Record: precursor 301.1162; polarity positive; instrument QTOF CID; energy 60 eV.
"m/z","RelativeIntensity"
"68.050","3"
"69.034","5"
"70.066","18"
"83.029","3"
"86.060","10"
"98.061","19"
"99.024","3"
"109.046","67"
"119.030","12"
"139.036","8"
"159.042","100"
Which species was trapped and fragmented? [M+H]+
Exact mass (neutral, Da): 300.1086
What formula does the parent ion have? C14H16F3N2O2+
Annotate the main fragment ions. 159.042 C8H6F3+; 98.061 C5H8NO+; 86.060 C4H8NO+; 70.066 C4H8N+; 69.034 C4H5O+
Ion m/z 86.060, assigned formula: C4H8NO+
m/z 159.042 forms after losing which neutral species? C6H10N2O2
Informative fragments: 70.066 = pyrrolinium (proline/pyrrolidine immonium)
Elemental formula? C14H15F3N2O2
How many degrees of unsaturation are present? 7
Functional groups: amide, benzene ring, pyrrolidine, trifluoromethyl
Top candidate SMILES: C(=O)(Cc1cccc(C(F)(F)F)c1)N1CCC(C(N)=O)C1
